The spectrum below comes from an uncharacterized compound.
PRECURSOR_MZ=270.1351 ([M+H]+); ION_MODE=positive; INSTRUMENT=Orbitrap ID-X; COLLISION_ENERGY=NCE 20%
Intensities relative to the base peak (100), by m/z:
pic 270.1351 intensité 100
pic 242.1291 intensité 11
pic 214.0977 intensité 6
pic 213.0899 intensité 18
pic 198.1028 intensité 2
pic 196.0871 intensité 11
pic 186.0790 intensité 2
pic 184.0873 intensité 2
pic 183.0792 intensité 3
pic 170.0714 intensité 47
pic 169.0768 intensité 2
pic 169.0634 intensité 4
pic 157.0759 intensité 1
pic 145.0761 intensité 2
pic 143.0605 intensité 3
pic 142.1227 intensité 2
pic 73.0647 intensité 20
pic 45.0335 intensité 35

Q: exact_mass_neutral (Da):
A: 269.1277
Q: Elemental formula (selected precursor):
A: C14H16N5O+
Q: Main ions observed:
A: 73.0647 C4H9O+, 45.0335 C2H5O+
Q: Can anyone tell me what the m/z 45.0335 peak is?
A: C2H5O+
Q: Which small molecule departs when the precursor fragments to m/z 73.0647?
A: C10H7N5
Q: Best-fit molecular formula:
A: C14H15N5O
Q: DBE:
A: 10
Q: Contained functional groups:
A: benzene ring
Q: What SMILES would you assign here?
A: CCOCCn1cc(-c2cnc3ccccc3n2)nn1
